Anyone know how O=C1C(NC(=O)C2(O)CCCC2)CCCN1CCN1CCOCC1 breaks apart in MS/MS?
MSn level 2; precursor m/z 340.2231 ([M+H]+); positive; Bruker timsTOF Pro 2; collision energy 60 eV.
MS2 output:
67.054:8
70.065:24
85.065:5
95.049:59
96.081:20
106.066:17
111.092:14
112.076:9
114.092:11
123.092:7
124.076:58
136.112:5
137.072:3
139.087:40
141.103:24
142.086:4
167.082:100
207.149:22
235.145:19
253.155:7
Collision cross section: 175.1
